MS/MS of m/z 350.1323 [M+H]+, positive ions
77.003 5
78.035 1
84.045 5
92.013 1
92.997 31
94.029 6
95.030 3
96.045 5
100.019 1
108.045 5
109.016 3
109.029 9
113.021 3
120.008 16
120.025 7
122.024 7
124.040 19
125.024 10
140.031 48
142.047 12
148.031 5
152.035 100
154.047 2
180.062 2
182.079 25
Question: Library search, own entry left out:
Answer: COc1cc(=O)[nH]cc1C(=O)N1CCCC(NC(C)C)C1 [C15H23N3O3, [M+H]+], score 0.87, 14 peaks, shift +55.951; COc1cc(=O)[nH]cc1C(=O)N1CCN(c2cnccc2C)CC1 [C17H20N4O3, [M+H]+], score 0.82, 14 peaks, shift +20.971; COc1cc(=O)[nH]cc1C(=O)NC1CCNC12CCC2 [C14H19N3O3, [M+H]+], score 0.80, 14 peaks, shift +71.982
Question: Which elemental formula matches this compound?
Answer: C17H17F2N3O3
Question: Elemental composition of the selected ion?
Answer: C17H18F2N3O3+
Question: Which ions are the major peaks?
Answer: 152.035 C7H6NO3+, 140.031 C7H4F2N+, 92.997 C5HO2+
Question: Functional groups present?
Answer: amide, methoxy, aniline nitrogen, benzene ring, pyridine, pyrrolidine, aryl fluoride
Question: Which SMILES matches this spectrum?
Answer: COc1cc(=O)[nH]cc1C(=O)NC1CCN(c2c(F)cccc2F)C1
Question: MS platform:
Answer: Bruker timsTOF Pro 2
Question: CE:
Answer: 60 eV
Question: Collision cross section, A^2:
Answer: 180.4
